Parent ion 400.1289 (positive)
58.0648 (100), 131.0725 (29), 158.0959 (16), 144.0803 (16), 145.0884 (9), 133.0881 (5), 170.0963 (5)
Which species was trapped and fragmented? [M+H]+
Formulas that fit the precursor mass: C13H21ClF3N7S (-0.9 ppm), C10H19ClF5N7O2 (+1.8 ppm), C18H20F3N3O2S (-3.0 ppm), C20H24ClF2NOS (-4.8 ppm); 78 CHNOPSFCl formulas within 5 ppm
Assigned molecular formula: C18H20F3N3O2S
Please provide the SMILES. Cc1ccc2c(c1)C1CN(C)CCC1N2S(=O)(=O)c1c[nH]c(C(F)(F)F)c1
Instrument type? Orbitrap ID-X
Collision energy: NCE 60%
